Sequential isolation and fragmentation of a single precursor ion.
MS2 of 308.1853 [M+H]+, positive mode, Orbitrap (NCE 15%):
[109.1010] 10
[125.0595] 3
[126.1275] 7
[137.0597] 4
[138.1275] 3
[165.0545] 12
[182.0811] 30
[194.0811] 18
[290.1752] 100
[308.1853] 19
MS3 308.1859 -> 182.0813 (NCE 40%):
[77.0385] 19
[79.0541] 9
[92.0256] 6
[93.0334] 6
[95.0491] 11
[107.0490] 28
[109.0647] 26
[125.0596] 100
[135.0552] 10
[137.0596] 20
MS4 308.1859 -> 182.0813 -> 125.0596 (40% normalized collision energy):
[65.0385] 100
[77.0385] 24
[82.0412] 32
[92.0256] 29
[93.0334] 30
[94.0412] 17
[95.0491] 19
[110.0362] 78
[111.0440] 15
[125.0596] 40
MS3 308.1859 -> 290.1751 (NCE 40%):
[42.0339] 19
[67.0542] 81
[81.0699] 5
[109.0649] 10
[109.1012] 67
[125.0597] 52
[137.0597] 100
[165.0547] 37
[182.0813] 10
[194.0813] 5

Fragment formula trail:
C17H26NO4+ -(C8H14O)-> C9H12NO3+ -(C2H3NO)-> C7H9O2+
C17H26NO4+ -(H2O)-> C17H24NO3+
1. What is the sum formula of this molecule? C17H25NO4
2. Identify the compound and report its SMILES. COc1cccc(OCC(=O)NCC(O)C2CCCCC2)c1
